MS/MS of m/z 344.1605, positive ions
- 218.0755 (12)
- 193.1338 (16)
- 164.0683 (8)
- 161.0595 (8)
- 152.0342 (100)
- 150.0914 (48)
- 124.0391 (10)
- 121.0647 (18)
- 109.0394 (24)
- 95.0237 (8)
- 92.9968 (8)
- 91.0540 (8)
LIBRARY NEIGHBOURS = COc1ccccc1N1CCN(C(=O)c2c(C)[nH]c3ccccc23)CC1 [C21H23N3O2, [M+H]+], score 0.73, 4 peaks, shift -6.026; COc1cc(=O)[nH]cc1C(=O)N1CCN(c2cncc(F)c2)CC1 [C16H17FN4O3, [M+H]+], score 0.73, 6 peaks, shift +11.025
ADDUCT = [M+H]+
FORMULA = C18H21N3O4
FRAGMENTS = 193.1338 C11H17N2O+, 152.0342 C7H6NO3+, 150.0914 C9H12NO+, 121.0647 C8H9O+, 109.0394 C5H5N2O+
GROUPS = amide, methoxy, aniline nitrogen, benzene ring, pyridine, piperazine
SMILES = COc1cccc(N2CCN(C(=O)c3c[nH]c(=O)cc3OC)CC2)c1
INSTRUMENT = Orbitrap ID-X
COLLISION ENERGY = NCE 60%
